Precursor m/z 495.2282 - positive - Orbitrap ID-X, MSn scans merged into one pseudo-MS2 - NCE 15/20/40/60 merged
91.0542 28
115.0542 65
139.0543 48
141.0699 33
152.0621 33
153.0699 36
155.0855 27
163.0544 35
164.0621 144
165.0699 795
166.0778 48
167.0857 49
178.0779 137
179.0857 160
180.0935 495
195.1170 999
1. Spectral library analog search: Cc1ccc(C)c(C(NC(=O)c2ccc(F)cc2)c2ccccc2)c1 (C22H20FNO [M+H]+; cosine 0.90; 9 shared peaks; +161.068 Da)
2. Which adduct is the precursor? [M+H]+
3. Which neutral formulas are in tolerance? C23H32ClFN6O3 (+0.2 ppm), C31H30N2O4 (+0.7 ppm), C19H36ClF4N4O2P (+1.8 ppm), C26H39ClN2OS2 (+3.4 ppm), C22H37Cl2FN4O3 (-3.5 ppm); 142 CHNOPSFCl formulas within 5 ppm
4. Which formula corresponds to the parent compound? C31H30N2O4
5. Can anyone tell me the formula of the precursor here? C31H31N2O4+
6. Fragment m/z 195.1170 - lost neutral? C16H16N2O4
7. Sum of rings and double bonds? 18
8. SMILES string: c1(C)noc(C)c1C(O)c1cc2cc(CC(=O)NC(c3ccccc3)c3ccc(C)cc3C)ccc2o1
